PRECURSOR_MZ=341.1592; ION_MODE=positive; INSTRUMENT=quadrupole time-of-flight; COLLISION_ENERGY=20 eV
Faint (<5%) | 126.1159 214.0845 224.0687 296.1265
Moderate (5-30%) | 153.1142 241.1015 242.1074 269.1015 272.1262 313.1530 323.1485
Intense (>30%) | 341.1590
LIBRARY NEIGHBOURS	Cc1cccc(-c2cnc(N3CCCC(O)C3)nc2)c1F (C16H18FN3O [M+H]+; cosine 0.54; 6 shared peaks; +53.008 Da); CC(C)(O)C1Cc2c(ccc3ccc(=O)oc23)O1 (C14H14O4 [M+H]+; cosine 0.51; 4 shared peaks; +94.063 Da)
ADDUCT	[M+H]+
NEUTRAL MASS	340.1511
FORMULA	C16H19F3N4O
PRECURSOR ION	C16H20F3N4O+
FRAGMENTS	323.1485 C16H18F3N4+; 272.1262 C14H17F3NO+; 269.1015 C12H12F3N4+; 224.0687 C12H9F3N+
NEUTRAL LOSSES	H2O (water) to 323.1485
GROUPS	tertiary amine, benzene ring, morpholine, trifluoromethyl
NAME	2,2-dimethyl-4-[(1H-1,2,3-triazol-4-yl)methyl]-6-[3-(trifluoromethyl)phenyl]morpholine
SMILES	C1N(Cc2c[nH]nn2)CC(c2cccc(C(F)(F)F)c2)OC1(C)C
